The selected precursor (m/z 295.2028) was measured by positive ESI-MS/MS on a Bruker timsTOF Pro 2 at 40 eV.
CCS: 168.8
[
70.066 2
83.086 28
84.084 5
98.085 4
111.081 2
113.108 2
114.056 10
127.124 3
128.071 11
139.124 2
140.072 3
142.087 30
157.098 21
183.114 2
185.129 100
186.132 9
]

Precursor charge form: [M+H]+
neutral_monoisotopic_mass: 294.1943
Formula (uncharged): C16H26N2O3
Structure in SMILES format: O=C1OCCC1N1CCCN(C(=O)CC2CCCC2)CC1
Name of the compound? 3-[4-(2-cyclopentylacetyl)-1,4-diazepan-1-yl]oxolan-2-one
